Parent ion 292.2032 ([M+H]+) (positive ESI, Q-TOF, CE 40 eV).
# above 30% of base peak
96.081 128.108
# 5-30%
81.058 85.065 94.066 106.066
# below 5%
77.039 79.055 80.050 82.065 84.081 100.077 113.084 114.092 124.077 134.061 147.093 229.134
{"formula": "C16H25N3O2", "smiles": "CCc1ccnc(C(=O)N(C)CC2CC(OC)CN2C)c1", "name": "4-ethyl-N-{[(2S,4S)-4-methoxy-1-methylpyrrolidin-2-yl]methyl}-N-methylpyridine-2-carboxamide"}
